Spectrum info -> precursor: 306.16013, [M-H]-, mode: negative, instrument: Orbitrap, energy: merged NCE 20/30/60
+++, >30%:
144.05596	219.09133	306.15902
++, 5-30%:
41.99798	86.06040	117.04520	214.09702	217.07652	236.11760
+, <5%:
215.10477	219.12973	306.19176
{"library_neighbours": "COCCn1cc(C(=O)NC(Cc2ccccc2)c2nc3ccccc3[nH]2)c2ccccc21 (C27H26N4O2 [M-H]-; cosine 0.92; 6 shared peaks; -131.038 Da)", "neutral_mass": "307.1685", "formula": "C19H21N3O", "fragments": "219.09133 C15H11N2-, 144.05596 C8H6N3-, 117.04520 C7H5N2-, 86.06040 C4H8NO-, 41.99798 CNO-", "diagnostic_ions": "41.99798 = cyanate", "smiles": "c1(C(Cc2ccccc2)NC(=O)C(C)C)nc2ccccc2[nH]1", "name": "N-[1-(1H-benzimidazol-2-yl)-2-phenylethyl]-2-methylpropanamide"}
